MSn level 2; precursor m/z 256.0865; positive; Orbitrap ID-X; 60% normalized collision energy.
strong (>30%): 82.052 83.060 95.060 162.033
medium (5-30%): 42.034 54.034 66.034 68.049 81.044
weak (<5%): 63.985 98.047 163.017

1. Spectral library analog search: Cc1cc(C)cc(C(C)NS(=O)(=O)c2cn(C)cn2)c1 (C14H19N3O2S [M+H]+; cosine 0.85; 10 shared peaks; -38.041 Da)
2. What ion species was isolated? [M+H]+
3. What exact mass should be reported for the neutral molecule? 255.0790
4. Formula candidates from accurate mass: C7H7F2N9 (-0.1 ppm), C10H19Cl2NO2 (-0.2 ppm), C9H19ClNO3P (+0.5 ppm), C9H13N5O2S (+0.9 ppm), C6H14FN5O3S (-3.6 ppm); 9 CHNOPSFCl formulas within 5 ppm
5. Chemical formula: C9H13N5O2S
6. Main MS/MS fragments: 162.033 C4H8N3O2S+, 95.060 C5H7N2+, 83.060 C4H7N2+, 82.052 C4H6N2+, 81.044 C4H5N2+, 66.034 C4H4N+
7. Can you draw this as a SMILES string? Cc1[nH]ncc1CNS(=O)(=O)c1cn(C)cn1
